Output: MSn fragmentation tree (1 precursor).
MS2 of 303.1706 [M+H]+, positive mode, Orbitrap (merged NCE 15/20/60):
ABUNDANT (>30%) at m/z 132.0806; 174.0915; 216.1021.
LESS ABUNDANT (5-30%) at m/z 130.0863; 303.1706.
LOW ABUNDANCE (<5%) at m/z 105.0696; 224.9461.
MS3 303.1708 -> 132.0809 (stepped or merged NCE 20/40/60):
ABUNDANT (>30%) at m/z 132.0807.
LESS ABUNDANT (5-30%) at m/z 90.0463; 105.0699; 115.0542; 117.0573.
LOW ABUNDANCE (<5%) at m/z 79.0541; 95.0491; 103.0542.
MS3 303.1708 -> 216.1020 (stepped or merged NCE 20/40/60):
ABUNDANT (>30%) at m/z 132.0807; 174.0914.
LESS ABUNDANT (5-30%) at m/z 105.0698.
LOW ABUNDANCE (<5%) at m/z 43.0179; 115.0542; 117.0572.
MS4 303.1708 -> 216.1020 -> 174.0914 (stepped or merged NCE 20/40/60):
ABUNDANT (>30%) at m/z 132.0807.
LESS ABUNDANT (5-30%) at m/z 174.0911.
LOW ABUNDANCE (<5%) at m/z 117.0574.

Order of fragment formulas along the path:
C17H23N2O3+ -(C8H13NO3)-> C9H10N+
C17H23N2O3+ -(C4H9NO)-> C13H14NO2+ -(C2H2O)-> C11H12NO+
formula	C17H22N2O3
smiles	CC(=O)N1CCc2ccccc2C1CC(=O)N1CC(C)(O)C1
